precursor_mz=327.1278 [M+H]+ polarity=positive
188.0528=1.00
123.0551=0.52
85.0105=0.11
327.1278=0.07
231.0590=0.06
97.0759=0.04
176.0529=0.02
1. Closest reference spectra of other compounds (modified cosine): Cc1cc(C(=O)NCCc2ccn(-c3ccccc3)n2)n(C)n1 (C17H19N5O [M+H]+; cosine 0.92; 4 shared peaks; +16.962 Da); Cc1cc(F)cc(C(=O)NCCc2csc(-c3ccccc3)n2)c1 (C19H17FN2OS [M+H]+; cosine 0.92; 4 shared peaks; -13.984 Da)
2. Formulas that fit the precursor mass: C11H17F3N4O4 (+1.0 ppm), C17H18N4OS (+1.2 ppm), C9H19F5N4OS (+1.7 ppm); 23 CHNOPSFCl formulas within 5 ppm
3. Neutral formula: C17H18N4OS
4. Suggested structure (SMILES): Cc1cc(C(=O)NCCc2csc(-c3ccccc3)n2)n(C)n1
5. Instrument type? Orbitrap ID-X
6. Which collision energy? NCE 30
